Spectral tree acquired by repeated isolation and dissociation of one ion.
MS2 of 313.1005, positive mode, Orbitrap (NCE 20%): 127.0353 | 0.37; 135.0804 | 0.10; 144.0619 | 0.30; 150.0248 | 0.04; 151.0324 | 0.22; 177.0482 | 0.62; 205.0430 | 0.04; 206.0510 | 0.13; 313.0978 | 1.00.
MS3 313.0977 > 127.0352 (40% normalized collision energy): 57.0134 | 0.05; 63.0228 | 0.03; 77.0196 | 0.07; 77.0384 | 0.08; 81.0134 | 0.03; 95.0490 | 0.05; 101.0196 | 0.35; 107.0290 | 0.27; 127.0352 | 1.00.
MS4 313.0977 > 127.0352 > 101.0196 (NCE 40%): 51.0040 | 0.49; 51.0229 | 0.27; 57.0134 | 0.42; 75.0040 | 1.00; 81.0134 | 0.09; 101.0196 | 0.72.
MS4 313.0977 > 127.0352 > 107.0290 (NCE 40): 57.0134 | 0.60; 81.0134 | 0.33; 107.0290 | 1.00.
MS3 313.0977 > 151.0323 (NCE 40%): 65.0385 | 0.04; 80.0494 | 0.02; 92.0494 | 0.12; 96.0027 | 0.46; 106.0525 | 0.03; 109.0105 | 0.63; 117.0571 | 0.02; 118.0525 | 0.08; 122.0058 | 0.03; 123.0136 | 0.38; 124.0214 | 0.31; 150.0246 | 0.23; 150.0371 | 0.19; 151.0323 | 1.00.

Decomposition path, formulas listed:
C17H17N2O2S+ -(C10H10O2)-> C7H7N2S+
Precursor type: [M+H]+. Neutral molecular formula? C17H16N2O2S. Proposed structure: Cc1ccccc1OC(C)C(=O)Nc1nc2ccccc2s1.
